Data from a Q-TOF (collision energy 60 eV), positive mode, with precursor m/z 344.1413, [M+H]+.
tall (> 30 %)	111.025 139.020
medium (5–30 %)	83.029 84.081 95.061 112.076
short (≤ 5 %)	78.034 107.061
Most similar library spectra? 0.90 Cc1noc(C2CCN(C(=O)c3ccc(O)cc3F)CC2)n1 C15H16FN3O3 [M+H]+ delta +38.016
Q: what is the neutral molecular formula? C18H18FN3O3
Functional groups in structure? amide, phenol, benzene ring, pyridine, piperidine, aryl fluoride
Suggested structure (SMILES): O=C(Nc1ccccn1)C1CCCN(C(=O)c2ccc(O)c(F)c2)C1
Name: 1-(3-fluoro-4-hydroxybenzoyl)-N-(pyridin-2-yl)piperidine-3-carboxamide
